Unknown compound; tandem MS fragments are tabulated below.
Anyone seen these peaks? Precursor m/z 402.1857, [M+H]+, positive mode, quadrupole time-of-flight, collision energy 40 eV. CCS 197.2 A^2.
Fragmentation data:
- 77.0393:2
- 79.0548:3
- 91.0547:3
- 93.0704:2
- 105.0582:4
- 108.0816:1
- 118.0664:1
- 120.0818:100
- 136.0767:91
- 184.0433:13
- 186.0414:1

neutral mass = 401.1773
precursor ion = C21H28N3O3S+
fragments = 184.0433 C8H10NO2S+; 136.0767 C8H10NO+; 120.0818 C8H10N+; 105.0582 C7H7N+; 79.0548 C6H7+
formula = C21H27N3O3S
smiles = c1(N(C)C)ccc(S(=O)(=O)NCC2CCN(C(=O)Cc3ccccc3)C2)cc1
